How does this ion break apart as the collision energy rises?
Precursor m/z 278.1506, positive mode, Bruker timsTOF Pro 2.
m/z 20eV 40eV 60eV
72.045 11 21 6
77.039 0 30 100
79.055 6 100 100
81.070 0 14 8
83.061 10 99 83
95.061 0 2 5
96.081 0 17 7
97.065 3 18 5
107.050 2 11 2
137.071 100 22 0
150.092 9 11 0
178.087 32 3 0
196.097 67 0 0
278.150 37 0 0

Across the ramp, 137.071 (C7H9N2O+) is the base peak at the low end and 79.055 (C6H7+) at the high end.
1. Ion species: [M+H]+
2. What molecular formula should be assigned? C14H19N3O3
3. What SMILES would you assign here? Cc1cnn(CCC(=O)NC2CC(C(=O)O)C3CC23)c1
